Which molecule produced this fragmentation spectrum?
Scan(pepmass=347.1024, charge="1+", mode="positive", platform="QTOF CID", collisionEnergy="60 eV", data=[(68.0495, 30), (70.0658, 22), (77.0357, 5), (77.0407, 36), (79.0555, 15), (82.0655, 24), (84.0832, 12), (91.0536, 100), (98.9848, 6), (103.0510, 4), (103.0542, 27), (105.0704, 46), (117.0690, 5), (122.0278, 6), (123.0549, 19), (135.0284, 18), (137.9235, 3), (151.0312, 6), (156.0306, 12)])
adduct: [M+Na]+
formula: C13H19F3N2O2S
smiles: c1cc(C)ccc1CC(C)N(C)S(=O)(=O)NCC(F)(F)F
